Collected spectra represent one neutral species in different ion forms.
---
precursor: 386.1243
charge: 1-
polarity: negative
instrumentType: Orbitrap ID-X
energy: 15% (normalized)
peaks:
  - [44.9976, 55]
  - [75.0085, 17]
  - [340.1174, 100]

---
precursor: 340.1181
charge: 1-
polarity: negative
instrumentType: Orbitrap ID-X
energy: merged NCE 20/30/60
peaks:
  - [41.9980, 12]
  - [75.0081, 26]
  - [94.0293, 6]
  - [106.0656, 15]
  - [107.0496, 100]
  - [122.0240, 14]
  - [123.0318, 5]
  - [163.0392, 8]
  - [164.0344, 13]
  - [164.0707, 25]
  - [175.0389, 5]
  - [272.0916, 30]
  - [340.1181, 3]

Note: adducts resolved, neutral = 341.1261 from 386.1243 as [M+HCOO]-, 341.1254 from 340.1181 as [M-H]-.
What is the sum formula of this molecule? C19H19NO5. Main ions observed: from the [M-H]- precursor, 272.0916 C15H14NO4-; 164.0707 C9H10NO2-; 122.0240 C6H4NO2-; 107.0496 C7H7O-; 106.0656 C7H8N-. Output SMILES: Cc1ccccc1OCC(=O)NCC(O)(c1ccoc1)c1ccco1.
